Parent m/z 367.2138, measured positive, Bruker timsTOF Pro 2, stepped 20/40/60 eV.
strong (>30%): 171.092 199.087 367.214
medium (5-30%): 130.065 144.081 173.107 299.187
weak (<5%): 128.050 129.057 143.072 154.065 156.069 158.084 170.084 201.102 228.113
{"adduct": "[M+H]+", "precursor_ion": "C21H27N4O2+", "formula": "C21H26N4O2", "groups": "amide; aniline nitrogen; benzene ring; pyridine; piperidine", "smiles": "CN(C)c1cc(C(=O)N2CCC(NC(=O)C3CC3)CC2)c2ccccc2n1", "name": "N-{1-[2-(dimethylamino)quinoline-4-carbonyl]piperidin-4-yl}cyclopropanecarboxamide"}
